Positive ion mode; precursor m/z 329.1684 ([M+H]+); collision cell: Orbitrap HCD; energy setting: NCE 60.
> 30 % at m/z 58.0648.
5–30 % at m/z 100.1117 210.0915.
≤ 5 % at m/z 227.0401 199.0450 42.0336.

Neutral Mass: 328.1609
Formula: C19H24N2OS
Rdbe: 9
Class: Organoheterocyclic compounds > Benzothiazines > Phenothiazines
Groups: methoxy; tertiary amine; aniline nitrogen; benzene ring
Name: Levomepromazine
Smiles: c1(OC)ccc2c(c1)N(CC(C)CN(C)C)c1ccccc1S2
